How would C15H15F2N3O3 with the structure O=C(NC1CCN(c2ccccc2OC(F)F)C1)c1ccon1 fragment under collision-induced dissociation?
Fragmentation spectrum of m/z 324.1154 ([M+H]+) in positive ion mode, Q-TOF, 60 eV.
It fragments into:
77.0394:740 95.0283:540 96.0084:737 132.0451:583 133.0525:719 144.0812:695 170.0605:542 172.0764:999
CCS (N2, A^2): 166.1
